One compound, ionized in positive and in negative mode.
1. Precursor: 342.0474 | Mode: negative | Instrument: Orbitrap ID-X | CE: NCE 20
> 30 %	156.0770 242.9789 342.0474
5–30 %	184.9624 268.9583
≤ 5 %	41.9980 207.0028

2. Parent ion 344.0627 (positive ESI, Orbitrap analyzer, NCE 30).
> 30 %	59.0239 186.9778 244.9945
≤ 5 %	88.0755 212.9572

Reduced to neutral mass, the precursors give 343.0547 from 342.0474 as [M-H]-; 343.0554 from 344.0627 as [M+H]+.
1. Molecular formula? C14H15ClFN3O2S
2. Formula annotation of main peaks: from the [M+H]+ precursor, 244.9945 C9H7ClFN2OS+; 212.9572 C9H3ClFOS+; 186.9778 C8H5ClFS+; 59.0239 CH3N2O+
3. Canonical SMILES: Fc1ccc2c(Cl)c(C(=O)NNC(=O)NCCCC)sc2c1
